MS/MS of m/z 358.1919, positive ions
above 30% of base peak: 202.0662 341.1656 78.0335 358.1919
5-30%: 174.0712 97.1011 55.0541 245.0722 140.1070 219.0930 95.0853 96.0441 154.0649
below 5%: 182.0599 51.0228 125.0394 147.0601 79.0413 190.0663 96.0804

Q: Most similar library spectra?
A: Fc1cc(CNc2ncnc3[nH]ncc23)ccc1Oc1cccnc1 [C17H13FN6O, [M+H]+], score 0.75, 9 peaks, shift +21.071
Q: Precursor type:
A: [M+H]+
Q: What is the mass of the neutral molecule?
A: 357.1853
Q: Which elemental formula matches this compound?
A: C20H24FN3O2
Q: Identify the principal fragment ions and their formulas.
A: 341.1656 C20H22FN2O2+; 202.0662 C12H9FNO+; 174.0712 C11H9FN+; 97.1011 C7H13+; 78.0335 C5H4N+
Q: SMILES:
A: CC1(N)CCCCC1C(=O)NCc1ccc(Oc2cccnc2)c(F)c1
Q: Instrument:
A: Orbitrap ID-X
Q: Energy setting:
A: merged NCE 20/30/60
